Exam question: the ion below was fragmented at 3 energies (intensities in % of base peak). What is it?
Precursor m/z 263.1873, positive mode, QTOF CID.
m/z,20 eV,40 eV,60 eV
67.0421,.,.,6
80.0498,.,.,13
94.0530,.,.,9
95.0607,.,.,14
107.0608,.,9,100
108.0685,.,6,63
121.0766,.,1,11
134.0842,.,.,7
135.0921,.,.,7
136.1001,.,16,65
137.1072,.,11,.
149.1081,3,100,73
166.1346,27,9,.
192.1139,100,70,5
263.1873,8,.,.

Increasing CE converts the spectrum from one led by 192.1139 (C10H14N3O+) to one led by 107.0608 (C6H7N2+).
adduct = [M+H]+
fragments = 192.1139 C10H14N3O+, 166.1346 C9H16N3+, 149.1081 C9H13N2+, 137.1072 C8H13N2+, 136.1001 C8H12N2+, 121.0766 C7H9N2+, 108.0685 C6H8N2+, 107.0608 C6H7N2+
formula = C14H22N4O
smiles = O=C(NCCc1cn2c(n1)CCCC2)NCC1CC1
name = 3-(cyclopropylmethyl)-1-(2-{5H,6H,7H,8H-imidazo[1,2-a]pyridin-2-yl}ethyl)urea
